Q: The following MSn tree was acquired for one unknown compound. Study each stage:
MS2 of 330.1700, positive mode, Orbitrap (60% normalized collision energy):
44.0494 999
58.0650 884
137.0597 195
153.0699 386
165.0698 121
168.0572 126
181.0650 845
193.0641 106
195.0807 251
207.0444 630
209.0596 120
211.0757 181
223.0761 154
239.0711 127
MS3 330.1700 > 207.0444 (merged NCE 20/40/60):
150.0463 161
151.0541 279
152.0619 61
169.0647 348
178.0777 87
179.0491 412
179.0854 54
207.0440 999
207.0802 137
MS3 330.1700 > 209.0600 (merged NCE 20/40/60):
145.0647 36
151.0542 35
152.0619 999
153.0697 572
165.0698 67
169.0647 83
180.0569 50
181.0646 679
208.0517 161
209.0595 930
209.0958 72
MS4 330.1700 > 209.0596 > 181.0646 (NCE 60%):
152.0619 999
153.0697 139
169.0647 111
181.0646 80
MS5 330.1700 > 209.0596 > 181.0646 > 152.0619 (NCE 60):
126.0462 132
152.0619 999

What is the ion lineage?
C19H24NO4+ -(C5H17NO2)-> C14H7O2+
C19H24NO4+ -(C5H15NO2)-> C14H9O2+ -(CO)-> C13H9O+ -(CHO)-> C12H8+
1. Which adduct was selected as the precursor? [M+H]+
2. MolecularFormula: C19H23NO4
3. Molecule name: Sinomenine
4. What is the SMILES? COC1=CC2C3Cc4ccc(OC)c(O)c4C2(CCN3C)CC1=O
